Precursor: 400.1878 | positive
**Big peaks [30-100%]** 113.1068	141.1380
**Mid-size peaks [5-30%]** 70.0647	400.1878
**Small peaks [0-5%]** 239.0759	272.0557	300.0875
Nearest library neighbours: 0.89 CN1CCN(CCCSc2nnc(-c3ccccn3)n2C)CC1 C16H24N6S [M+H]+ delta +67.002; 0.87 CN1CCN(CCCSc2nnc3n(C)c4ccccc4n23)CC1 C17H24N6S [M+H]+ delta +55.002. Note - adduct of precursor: [M+H]+. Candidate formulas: C15H31Cl2N5O3 (+0.3 ppm), C22H29N3S2 (+0.6 ppm), C20H26N5O2P (-4.7 ppm); 45 CHNOPSFCl formulas within 5 ppm. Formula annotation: C22H29N3S2. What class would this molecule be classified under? Benzothiazines / Phenothiazines. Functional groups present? tertiary amine, aniline nitrogen, thioether, benzene ring, piperazine. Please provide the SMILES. CCSc1ccc2c(c1)N(CCCN1CCN(C)CC1)c1ccccc1S2. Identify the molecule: thiethylperazine. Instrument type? Orbitrap ID-X. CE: 30% (normalized).
